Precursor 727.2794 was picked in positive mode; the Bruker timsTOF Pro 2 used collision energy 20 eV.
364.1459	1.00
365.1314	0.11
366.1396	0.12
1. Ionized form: [2M+H]+
2. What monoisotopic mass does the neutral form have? 363.1365
3. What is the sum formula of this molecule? C16H21N5O3S
4. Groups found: ester, methoxy, morpholine, thiazole
5. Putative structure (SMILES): COC(=O)C1CCn2c(nnc2-c2sc(N3CCOCC3)nc2C)C1
